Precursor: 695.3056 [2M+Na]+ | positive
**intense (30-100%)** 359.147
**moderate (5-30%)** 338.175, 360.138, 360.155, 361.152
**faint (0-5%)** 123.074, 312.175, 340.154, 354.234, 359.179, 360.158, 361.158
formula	C19H20N4O2
rdbe	12
instrument	Bruker timsTOF Pro 2
collision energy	60 eV
ccs	267.5
